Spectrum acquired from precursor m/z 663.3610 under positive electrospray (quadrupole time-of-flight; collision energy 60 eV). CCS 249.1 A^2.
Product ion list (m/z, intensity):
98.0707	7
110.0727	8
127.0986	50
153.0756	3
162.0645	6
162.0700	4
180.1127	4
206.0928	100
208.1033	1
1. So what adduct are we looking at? [2M+H]+
2. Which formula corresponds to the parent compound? C15H21N7O2
3. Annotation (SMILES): CCn1cnnc1CNC(=O)Nc1ccc(N2CCOCC2)nc1
4. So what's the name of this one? 3-[(4-ethyl-4H-1,2,4-triazol-3-yl)methyl]-1-[6-(morpholin-4-yl)pyridin-3-yl]urea
